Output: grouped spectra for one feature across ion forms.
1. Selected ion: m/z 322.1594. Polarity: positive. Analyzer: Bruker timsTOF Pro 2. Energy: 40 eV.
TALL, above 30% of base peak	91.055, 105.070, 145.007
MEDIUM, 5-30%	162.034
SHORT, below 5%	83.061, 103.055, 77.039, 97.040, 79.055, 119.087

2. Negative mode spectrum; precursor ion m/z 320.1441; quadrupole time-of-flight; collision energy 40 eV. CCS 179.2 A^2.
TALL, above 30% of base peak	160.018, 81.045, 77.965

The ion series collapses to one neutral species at 321.1521 from 322.1594 as [M+H]+, 321.1514 from 320.1441 as [M-H]-.
- Based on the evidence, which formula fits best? C16H23N3O2S
- Determine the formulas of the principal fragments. from the [M+H]+ precursor, 145.007 C4H5N2O2S+, 105.070 C8H9+, 103.055 C8H7+, 91.055 C7H7+, 83.061 C4H7N2+
- Name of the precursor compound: N-(2-benzyl-3-methylbutyl)-1-methyl-1H-pyrazole-4-sulfonamide
- What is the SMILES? CC(C)C(CNS(=O)(=O)c1cnn(C)c1)Cc1ccccc1
